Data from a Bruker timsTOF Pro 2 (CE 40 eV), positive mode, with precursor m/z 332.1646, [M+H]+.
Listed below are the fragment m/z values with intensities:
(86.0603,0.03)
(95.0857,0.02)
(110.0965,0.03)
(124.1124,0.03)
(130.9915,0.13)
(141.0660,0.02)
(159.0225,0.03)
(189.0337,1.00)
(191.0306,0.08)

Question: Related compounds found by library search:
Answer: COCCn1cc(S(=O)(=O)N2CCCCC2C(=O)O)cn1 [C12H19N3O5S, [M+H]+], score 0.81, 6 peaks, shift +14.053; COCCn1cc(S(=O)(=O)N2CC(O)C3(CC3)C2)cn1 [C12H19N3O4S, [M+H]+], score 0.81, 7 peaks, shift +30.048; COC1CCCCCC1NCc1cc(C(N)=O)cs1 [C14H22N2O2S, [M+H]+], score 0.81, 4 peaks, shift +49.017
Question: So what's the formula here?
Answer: C14H25N3O4S
Question: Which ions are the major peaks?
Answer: 130.9915 C3H3N2O2S+; 124.1124 C8H14N+
Question: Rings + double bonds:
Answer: 4
Question: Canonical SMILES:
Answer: COCCn1cc(S(=O)(=O)N2CCC(O)CC(C)(C)C2)cn1
Question: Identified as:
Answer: 1-{[1-(2-methoxyethyl)-1H-pyrazol-4-yl]sulfonyl}-6,6-dimethylazepan-4-ol
